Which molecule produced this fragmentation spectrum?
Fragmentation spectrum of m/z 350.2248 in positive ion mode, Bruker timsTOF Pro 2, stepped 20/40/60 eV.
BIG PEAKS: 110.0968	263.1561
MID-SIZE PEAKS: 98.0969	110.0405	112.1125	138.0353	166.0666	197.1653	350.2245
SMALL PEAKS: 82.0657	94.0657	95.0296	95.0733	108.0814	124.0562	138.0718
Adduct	[M+H]+
Precursor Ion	C19H29FN3O2+
Neutral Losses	C4H9NO (morpholine) to 263.1561
Formula	C19H28FN3O2
Rdbe	7
Smiles	O=C(CCN1CCC(CN2CCOCC2)CC1)Nc1cccc(F)c1
Name	N-(3-fluorophenyl)-3-{4-[(morpholin-4-yl)methyl]piperidin-1-yl}propanamide
